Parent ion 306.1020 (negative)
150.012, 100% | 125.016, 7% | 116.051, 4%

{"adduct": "[M-H]-", "candidate_formulas": "C11H19FN3O4P (-1.4 ppm), C15H18ClN3O2 (+1.7 ppm), C13H22FNO2S2 (+5.5 ppm); 41 CHNOPSFCl formulas within 10 ppm", "formula": "C15H18ClN3O2", "precursor_ion": "C15H17ClN3O2-", "groups": "lactam, urea, benzene ring, aryl chloride", "smiles": "CCN1CC(NC(=O)N2Cc3ccc(Cl)cc3C2)CC1=O", "name": "5-chloro-N-(1-ethyl-5-oxopyrrolidin-3-yl)-2,3-dihydro-1H-isoindole-2-carboxamide", "instrument": "Bruker timsTOF Pro 2", "collision_energy": "40 eV", "ccs": "178.8"}
